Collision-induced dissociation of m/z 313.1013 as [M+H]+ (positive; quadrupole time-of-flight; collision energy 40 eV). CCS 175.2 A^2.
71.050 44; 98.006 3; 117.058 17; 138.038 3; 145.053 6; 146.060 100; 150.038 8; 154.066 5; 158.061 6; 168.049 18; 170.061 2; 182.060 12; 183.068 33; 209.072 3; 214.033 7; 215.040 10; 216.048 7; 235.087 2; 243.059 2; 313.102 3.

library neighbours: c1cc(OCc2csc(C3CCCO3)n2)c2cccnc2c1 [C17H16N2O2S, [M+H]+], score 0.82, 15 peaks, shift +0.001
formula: C17H16N2O2S
fragments: 168.049 C8H10NOS+, 150.038 C8H8NS+, 146.060 C9H8NO+, 117.058 C8H7N+, 71.050 C4H7O+
groups: benzene ring, pyridine, thiazole
smiles: c1cnc2ccc(OCc3csc(C4CCCO4)n3)cc2c1
